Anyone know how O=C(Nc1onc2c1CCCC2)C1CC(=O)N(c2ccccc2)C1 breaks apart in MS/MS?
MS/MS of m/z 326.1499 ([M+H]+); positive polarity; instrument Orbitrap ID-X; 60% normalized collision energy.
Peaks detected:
MZ,Abund,Annotation
54.0335,3,C3H4N+
55.0175,4,C3H3O+
67.0538,12,
69.0695,4,
79.0538,12,C6H7+
81.0331,8,C5H5O+
94.0647,21,C6H8N+
95.0487,10,
96.0803,21,C6H10N+
104.0490,5,C7H6N+
106.0647,100,C7H8N+
122.0595,16,C7H8NO+
132.0438,4,C8H6NO+
132.0804,5,C9H10N+
139.0862,14,C7H11N2O+
140.0702,8,
150.0908,7,C9H12NO+
160.0753,8,C10H10NO+
175.0388,4,
193.0968,7,C10H13N2O2+
